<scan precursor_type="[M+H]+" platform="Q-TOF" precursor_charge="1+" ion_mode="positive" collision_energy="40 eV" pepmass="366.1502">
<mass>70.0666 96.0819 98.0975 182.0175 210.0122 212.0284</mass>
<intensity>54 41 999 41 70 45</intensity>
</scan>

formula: C17H21ClFN5O
smiles: Cc1c(C(=O)N(C)C2CCCN(C)C2)nnn1-c1ccc(F)c(Cl)c1
name: 1-(3-chloro-4-fluorophenyl)-N,5-dimethyl-N-(1-methylpiperidin-3-yl)-1H-1,2,3-triazole-4-carboxamide
